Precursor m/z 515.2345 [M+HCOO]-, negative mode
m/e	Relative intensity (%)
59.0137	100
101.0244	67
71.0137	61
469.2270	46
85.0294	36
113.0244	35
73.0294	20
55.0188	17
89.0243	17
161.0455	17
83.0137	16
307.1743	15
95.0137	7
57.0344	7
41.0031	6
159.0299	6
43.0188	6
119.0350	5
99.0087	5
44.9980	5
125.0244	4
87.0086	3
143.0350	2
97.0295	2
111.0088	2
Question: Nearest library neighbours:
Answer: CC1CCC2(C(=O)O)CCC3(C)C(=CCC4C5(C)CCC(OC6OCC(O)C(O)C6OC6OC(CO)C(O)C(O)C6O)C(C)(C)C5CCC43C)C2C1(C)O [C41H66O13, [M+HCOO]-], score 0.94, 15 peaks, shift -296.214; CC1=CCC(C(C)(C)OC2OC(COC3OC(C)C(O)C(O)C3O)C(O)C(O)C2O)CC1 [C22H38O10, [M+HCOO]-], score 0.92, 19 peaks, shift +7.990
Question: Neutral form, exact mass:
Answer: 470.2363
Question: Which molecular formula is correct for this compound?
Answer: C20H38O12
Question: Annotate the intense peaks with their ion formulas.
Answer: 469.2270 C20H37O12-, 101.0244 C4H5O3-, 85.0294 C4H5O2-, 71.0137 C3H3O2-, 59.0137 C2H3O2-
Question: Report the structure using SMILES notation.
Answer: O1C(CO)C(O)C(O)C(OC2OC(CO)C(O)C(O)C2O)C1OCCC(O)CCC(C)C
Question: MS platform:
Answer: Orbitrap ID-X, MSn scans merged into one pseudo-MS2
Question: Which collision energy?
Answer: stepped or merged NCE 15/20/40/60
